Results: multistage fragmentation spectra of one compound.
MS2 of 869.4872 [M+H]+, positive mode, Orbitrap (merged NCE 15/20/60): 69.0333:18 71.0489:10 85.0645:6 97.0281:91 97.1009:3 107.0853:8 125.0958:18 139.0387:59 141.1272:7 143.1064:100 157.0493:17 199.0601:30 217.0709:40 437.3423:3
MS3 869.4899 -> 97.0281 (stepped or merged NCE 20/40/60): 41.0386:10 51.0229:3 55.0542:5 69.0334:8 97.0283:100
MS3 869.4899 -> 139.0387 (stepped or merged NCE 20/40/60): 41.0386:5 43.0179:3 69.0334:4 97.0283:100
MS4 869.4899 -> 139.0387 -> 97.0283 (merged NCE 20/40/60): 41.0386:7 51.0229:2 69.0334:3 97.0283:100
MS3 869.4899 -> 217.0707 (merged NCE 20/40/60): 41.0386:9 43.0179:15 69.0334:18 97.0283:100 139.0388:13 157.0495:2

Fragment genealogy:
C45H73O16+ -(C40H68O14)-> C5H5O2+
C45H73O16+ -(C38H66O13)-> C7H7O3+ -(C2H2O)-> C5H5O2+
C45H73O16+ -(C36H60O10)-> C9H13O6+
Candidate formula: C45H72O16. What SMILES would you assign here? CC(=O)OC1C(OC2CCC34CC35CCC3(C)C(C6(C)CCC(C(C)(C)O)O6)C(O)CC3(C)C5CC(OC3OC(CO)C(O)C(O)C3O)C4C2(C)C)OCC(OC(C)=O)C1O. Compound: Isoastragaloside I.
